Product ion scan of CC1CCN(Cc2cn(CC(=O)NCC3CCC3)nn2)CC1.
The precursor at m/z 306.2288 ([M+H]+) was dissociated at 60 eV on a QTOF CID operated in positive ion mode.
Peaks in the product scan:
strong (>30%): 112.1131
medium (5-30%): 70.0661 80.0506 94.0664 95.0609 96.0686 98.0977 100.1131 109.0765 110.0970 136.1126 151.1239
